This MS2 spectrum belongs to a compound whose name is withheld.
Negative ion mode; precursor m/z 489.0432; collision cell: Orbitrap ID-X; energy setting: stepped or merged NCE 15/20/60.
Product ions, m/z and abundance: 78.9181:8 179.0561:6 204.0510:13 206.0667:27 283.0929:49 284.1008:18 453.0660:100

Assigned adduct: [M+Cl]-. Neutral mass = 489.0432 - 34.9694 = 454.0738 Da.
Allowing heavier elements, C20H19BrN6O2 fits at -3.3 ppm (RDBE 14).
Candidate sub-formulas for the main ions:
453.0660 C20H18BrN6O2-, loss of hydrogen chloride (ClH)
284.1008 C13H12N6O2-, loss of C7H7BrCl
283.0929 C13H11N6O2-, loss of C7H8BrCl
206.0667 C8H8N5O2-, loss of C12H11BrClN
204.0510 C8H6N5O2-, loss of C12H13BrClN
179.0561 C7H7N4O2-, loss of C13H12BrClN2
78.9181 Br-, loss of C20H19ClN6O2; bromide
Which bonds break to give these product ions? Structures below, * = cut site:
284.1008 *n1c(NCc2cccnc2)nc2c1c(=O)n(C)c(=O)n2C
283.0929 *n1c(NCc2cccnc2)nc2c1c(=O)n(C)c(=O)n2C
179.0561 *c1nc2c(c(=O)n(C)c(=O)n2C)n1*
These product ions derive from Cn1c(=O)c2c(nc(NCc3cccnc3)n2Cc2cccc(Br)c2)n(C)c1=O, molecular formula C20H19BrN6O2.
So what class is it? Purines and purine derivatives
